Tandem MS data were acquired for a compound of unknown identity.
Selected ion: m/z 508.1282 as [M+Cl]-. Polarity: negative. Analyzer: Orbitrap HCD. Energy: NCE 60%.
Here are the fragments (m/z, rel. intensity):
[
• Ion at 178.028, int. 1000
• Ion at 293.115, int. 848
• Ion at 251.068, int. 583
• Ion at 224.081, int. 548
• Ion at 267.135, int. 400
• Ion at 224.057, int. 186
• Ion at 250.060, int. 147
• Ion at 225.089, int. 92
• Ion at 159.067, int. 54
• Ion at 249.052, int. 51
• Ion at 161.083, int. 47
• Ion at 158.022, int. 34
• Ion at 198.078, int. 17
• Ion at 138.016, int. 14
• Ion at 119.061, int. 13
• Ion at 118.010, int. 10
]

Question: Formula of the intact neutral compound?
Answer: C22H19F4N7O
Question: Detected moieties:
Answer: urea; benzene ring; pyrazole; pyrimidine; trifluoromethyl; aryl fluoride
Question: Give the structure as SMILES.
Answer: CC(C)n1nc(-c2ccc(NC(=O)Nc3cc(C(F)(F)F)ccc3F)cc2)c2c(N)ncnc21
Question: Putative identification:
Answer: AD80
